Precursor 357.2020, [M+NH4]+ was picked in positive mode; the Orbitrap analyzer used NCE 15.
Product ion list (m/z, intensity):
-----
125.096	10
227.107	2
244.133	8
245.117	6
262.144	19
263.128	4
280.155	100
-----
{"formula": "C17H25NO6", "fragments": "280.155 C15H22NO4+, 262.144 C15H20NO3+, 245.117 C15H17O3+, 244.133 C15H18NO2+, 125.096 C8H13O+", "np_class": "Alkaloids / Lysine alkaloids / Piperidine alkaloids", "smiles": "CC(=O)OC1(C)CC(C)C(=O)C(C(O)CC2CC(=O)NC(=O)C2)C1", "name": "Acetoxycycloheximide"}
